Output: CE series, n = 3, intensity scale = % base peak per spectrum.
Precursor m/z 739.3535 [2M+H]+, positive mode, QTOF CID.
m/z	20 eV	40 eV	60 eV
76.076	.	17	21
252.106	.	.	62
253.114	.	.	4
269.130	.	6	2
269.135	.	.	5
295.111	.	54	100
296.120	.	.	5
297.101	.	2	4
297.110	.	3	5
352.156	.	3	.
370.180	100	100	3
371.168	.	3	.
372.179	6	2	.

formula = C17H27N3O4S
smiles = CCS(=O)(=O)c1ccc(N2CCC(NC(=O)NC(C)CO)CC2)cc1
